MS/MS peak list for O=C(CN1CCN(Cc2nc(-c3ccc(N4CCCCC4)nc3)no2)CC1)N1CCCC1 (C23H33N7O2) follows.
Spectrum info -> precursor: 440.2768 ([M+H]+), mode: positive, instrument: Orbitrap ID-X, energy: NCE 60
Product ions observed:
# High (over 30%)
111.0913 98.0834
# Mid (5 to 30%)
84.0804 97.0756 210.1602 139.0863 153.1020 113.1070
